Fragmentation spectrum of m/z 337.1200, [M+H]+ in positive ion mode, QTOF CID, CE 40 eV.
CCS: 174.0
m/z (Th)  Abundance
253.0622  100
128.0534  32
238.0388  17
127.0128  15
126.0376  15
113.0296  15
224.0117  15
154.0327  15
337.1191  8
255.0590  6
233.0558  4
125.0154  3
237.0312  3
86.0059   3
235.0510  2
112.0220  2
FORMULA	C14H19F3N2O2S
SMILES	CC(C)c1ncc(C(=O)N(CC(F)(F)F)C2CCCOC2)s1
